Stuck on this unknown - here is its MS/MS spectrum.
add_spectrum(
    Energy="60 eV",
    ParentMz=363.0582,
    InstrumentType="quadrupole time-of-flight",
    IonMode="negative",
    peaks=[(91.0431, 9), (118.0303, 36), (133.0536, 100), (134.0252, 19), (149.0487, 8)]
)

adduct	[M-H]-
neutral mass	364.0648
formula	C17H17ClN2O3S
smiles	CC(=O)Nc1ccc(S(=O)(=O)N2CCC2c2ccc(Cl)cc2)cc1
